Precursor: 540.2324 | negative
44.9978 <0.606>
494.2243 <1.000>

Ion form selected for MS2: [M+HCOO]-
Neutral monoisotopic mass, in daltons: 495.2345
Molecular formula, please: C25H32F3N3O4
Anyone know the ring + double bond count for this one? 10
Class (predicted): Organoheterocyclic compounds > Indoles and derivatives > Indolecarboxylic acids and derivatives
Enter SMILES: CC(Cc1cc2c(c(C(N)=O)c1)N(CCCO)CC2)NCCOc1ccccc1OCC(F)(F)F
Annotated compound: Silodosin
Instrument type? Orbitrap ID-X
Energy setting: NCE 15%
